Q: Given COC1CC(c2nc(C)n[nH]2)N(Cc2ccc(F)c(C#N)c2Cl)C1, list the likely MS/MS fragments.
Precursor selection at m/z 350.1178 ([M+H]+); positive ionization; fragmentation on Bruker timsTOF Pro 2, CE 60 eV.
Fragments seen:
BEGIN PEAKS
productMz 84.056; i 2; ann C3H6N3+
productMz 132.025; i 9; ann C8H3FN+
productMz 133.033; i 6; ann C8H4FN+
productMz 140.991; i 10; ann C7H3ClF+
productMz 168.002; i 100; ann C8H4ClFN+
END PEAKS
CCS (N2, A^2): 173.8
